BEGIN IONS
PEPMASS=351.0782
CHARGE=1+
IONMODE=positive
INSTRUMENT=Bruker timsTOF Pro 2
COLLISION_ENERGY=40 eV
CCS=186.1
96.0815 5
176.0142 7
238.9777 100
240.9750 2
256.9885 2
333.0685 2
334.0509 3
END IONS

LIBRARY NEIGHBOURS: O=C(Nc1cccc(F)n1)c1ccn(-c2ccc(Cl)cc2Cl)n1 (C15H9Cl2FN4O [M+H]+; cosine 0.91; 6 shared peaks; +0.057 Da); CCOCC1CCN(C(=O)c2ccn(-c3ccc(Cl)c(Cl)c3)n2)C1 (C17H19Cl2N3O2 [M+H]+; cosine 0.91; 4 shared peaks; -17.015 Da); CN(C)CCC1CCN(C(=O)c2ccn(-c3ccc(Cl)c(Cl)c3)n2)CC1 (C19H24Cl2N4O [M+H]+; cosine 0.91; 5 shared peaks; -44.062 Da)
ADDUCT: [M+H]+
FORMULA: C16H16Cl2N4O
PRECURSOR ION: C16H17Cl2N4O+
FRAGMENTS: 238.9777 C10H5Cl2N2O+; 96.0815 C6H10N+
GROUPS: amide, secondary amine, benzene ring, piperazine, pyrrolidine, pyrazole, aryl chloride
SMILES: O=C(c1ccn(-c2ccc(Cl)cc2Cl)n1)N1CC2CCC(C1)N2
